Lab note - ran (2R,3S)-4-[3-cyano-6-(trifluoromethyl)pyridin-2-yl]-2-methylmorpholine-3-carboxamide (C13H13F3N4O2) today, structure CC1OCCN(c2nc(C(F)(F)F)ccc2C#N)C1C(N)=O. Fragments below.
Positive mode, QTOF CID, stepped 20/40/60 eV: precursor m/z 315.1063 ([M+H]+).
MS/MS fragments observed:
above 30% of base peak: 270.086
5-30%: 206.053, 226.060, 252.076
below 5%: 151.012, 171.017, 186.048, 199.048, 213.053, 214.058, 225.065, 227.068, 228.076, 232.070
